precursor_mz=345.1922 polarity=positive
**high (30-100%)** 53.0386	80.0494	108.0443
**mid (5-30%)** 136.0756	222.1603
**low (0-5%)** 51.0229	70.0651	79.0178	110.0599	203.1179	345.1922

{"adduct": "[M+H]+", "neutral_mass": "344.1848", "formula": "C18H24N4O3", "precursor_ion": "C18H25N4O3+", "groups": "tertiary amine, urea, pyridine, pyrrolidine, furan", "smiles": "CCOc1ccc(CN2CCC(NC(=O)NCc3ccco3)C2)cn1", "name": "3-{1-[(6-ETHOXYPYRIDIN-3-YL)METHYL]PYRROLIDIN-3-YL}-1-[(FURAN-2-YL)METHYL]UREA", "instrument": "Orbitrap ID-X, MSn scans merged into one pseudo-MS2", "collision_energy": "merged NCE 20/30/40/60"}
